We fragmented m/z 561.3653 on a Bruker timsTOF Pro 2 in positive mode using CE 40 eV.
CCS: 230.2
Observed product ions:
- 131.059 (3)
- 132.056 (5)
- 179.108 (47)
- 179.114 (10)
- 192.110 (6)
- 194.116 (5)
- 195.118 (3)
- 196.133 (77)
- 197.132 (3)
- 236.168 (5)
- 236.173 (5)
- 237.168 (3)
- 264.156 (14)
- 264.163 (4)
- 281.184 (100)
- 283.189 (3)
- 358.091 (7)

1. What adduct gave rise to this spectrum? [2M+H]+
2. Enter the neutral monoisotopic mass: 280.1787
3. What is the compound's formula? C15H24N2O3
4. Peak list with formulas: 281.184 C15H25N2O3+; 196.133 C11H18NO2+; 179.108 C11H15O2+
5. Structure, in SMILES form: COc1ccc(CC(C)NC(=O)C(C)(C)N)cc1OC
